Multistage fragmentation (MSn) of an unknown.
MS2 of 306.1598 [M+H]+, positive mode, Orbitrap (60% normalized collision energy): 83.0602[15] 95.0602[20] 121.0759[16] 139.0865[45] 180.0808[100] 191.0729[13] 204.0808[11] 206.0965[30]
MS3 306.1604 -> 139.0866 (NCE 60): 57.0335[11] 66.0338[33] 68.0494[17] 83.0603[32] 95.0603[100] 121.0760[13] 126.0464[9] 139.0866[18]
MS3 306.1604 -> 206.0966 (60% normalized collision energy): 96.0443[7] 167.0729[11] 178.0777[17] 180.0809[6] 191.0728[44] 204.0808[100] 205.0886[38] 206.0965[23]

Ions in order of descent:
C19H20N3O+ -(C12H9N)-> C7H11N2O+
C19H20N3O+ -(C4H8N2O)-> C15H12N+
1. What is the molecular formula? C19H19N3O
2. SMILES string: n1(CC(O)Cn2c3ccccc3c3ccccc32)ccc(C)n1
